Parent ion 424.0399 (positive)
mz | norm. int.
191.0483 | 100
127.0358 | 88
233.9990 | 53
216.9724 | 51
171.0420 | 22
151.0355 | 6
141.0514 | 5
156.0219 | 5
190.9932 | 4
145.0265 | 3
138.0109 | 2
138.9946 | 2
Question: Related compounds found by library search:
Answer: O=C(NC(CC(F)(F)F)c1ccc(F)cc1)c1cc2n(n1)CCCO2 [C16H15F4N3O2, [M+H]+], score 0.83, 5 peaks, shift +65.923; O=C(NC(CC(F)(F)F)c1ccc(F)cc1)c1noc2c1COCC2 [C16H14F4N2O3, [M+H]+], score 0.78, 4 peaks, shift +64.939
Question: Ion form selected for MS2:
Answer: [M+H]+
Question: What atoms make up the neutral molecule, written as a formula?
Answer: C17H14ClF4NO3S
Question: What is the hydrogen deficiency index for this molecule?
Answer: 9
Question: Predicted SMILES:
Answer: CC(NC(=O)c1cc(S(C)(=O)=O)ccc1Cl)(c1ccc(F)cc1)C(F)(F)F
Question: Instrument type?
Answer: Bruker timsTOF Pro 2
Question: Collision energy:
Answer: 40 eV
Question: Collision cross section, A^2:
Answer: 188.7
